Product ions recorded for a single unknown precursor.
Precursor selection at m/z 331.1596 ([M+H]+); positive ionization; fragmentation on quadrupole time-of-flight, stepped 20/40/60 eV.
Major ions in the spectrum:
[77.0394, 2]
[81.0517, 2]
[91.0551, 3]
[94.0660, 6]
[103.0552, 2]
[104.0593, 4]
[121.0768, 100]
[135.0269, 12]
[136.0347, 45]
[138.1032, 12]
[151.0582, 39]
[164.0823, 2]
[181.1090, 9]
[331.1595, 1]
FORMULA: C17H22N4OS
SMILES: CSc1ccccc1C(C)NC(=O)NC1CCCc2cn[nH]c21
